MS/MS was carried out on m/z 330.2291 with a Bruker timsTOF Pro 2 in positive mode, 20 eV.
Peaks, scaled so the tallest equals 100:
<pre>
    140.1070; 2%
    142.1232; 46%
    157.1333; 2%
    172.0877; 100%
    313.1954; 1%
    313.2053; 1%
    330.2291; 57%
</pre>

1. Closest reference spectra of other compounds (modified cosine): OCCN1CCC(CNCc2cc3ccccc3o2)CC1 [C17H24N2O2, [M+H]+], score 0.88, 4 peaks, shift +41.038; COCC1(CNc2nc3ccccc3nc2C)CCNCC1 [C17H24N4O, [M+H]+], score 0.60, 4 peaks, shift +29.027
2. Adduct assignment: [M+H]+
3. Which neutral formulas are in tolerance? C18H27N5O (+0.8 ppm), C16H32N3O2P (-4.2 ppm), C12H29F2N5O3 (-6.1 ppm), C18H32FNOS (+9.0 ppm), C15H31N5OS (-9.4 ppm); 12 CHNOPSFCl formulas within 10 ppm
4. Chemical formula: C18H27N5O
5. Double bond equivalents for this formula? 8
6. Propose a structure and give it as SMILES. Cn1cc(CNCC2CCN(CCO)CC2)c(-c2cccnc2)n1
7. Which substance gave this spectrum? 2-{4-[({[1-methyl-3-(pyridin-3-yl)-1H-pyrazol-4-yl]methyl}amino)methyl]piperidin-1-yl}ethan-1-ol
